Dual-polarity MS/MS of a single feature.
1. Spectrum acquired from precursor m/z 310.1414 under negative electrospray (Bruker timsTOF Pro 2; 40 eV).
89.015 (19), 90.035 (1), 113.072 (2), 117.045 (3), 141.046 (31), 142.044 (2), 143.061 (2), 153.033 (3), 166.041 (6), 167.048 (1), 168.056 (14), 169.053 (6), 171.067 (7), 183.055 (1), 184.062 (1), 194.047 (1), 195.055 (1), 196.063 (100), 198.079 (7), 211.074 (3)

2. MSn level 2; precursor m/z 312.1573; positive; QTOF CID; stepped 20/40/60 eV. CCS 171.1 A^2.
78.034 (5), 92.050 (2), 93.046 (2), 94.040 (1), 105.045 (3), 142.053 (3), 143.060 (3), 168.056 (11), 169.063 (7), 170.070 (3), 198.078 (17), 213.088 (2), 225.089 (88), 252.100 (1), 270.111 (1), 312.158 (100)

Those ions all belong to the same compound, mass 311.1487 from 310.1414 as [M-H]-; 311.1500 from 312.1573 as [M+H]+.
1. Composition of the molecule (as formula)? C15H17N7O
2. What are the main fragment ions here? from the [M+H]+ precursor, 225.089 C11H9N6+; 198.078 C10H8N5+; 78.034 C5H4N+
3. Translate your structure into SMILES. CC(C)NC(=O)CNc1ccc2nnc(-c3ccccn3)n2n1
